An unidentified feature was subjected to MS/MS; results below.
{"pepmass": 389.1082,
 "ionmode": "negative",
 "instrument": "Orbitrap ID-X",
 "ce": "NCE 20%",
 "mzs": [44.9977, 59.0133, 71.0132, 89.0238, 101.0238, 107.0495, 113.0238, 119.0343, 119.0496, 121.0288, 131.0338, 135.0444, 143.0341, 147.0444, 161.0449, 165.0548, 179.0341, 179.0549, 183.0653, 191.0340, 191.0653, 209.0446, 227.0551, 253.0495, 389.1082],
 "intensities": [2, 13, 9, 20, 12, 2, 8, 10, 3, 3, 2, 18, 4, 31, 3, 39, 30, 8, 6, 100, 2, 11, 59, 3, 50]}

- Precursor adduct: [M-H]-
- neutral_monoisotopic_mass: 390.1162
- Determine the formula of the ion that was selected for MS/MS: C16H21O11-
- Note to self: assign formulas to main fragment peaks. 227.0551 C10H11O6-, 191.0340 C10H7O4-, 179.0341 C9H7O4-, 165.0548 C9H9O3-, 147.0444 C9H7O2-
- Composition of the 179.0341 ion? C9H7O4-
- Losses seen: C6H10O5 (an anhydrohexose) to 227.0551
- Any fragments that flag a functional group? 59.0133 = acetate or sugar cross-ring ion
- Formula: C16H22O11
- Hydrogen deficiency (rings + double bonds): 6
- Classification: Lipids and lipid-like molecules > Prenol lipids
- Pathway/superclass/class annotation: Terpenoids / Monoterpenoids / Iridoids monoterpenoids
- Can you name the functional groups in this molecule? carboxylic acid; alcohol; glycoside
- Which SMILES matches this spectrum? O=C(O)C1=COC(OC2OC(CO)C(O)C(O)C2O)C2C1C=CC2(O)CO
- Putative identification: Monotropein
